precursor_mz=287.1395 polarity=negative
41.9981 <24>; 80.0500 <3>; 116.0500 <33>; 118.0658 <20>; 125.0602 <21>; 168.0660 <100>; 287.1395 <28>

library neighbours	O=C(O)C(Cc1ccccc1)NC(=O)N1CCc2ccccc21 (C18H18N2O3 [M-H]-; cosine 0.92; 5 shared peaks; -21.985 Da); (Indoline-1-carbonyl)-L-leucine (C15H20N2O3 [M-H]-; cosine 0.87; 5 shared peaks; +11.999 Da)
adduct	[M-H]-
neutral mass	288.1474
formula	C16H20N2O3
fragments	168.0660 C8H10NO3-, 116.0500 C8H6N-, 41.9981 CNO-
smiles	O=C(NC1(C(=O)O)CCCCC1)N1CCc2ccccc21
instrument	Orbitrap ID-X
collision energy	NCE 20/30/60 merged
